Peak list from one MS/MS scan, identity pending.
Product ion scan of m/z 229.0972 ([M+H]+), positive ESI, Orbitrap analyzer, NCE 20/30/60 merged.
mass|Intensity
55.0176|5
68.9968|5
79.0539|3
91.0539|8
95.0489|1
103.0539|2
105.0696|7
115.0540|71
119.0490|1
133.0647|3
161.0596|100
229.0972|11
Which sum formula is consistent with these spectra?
C13H12N2O2
Top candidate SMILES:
OC(=O)C=Cc1ccc(Cn2ccnc2)cc1
Compound:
ozagrel
